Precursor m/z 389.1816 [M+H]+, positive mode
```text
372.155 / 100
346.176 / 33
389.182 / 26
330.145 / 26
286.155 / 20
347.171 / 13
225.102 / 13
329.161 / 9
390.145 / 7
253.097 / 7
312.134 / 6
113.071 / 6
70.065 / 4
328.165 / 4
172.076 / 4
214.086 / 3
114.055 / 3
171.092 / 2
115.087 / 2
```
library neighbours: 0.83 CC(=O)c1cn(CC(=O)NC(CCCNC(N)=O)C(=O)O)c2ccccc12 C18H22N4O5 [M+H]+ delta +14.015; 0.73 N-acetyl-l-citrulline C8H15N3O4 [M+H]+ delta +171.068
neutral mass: 388.1747
candidate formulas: C19H24N4O5 (-0.9 ppm), C15H20F4N8 (-1.0 ppm), C20H31ClFO2P (+2.3 ppm), C13H33N4O3PS2 (+3.0 ppm); 47 CHNOPSFCl formulas within 5 ppm
formula: C19H24N4O5
rdbe: 10
class: Organic acids and derivatives > Carboxylic acids and derivatives > Amino acids, peptides, and analogues
smiles: CC(=O)c1cn(CCC(=O)NC(CCCNC(N)=O)C(=O)O)c2ccccc12
instrument: Orbitrap ID-X
collision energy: NCE 15%
